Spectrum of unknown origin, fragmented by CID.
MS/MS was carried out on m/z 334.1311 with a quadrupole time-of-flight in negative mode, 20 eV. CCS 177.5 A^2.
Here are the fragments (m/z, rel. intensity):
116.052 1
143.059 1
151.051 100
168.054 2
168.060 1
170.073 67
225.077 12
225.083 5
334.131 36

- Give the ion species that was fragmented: [M-H]-
- State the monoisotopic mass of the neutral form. 335.1382
- Which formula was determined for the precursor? C18H16N5O2-
- What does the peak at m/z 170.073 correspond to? C10H8N3-
- Deduce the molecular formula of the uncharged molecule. C18H17N5O2
- Proposed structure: O=C(c1ocnc1C1CC1)N1CCc2nc[nH]c2C1c1cccnc1
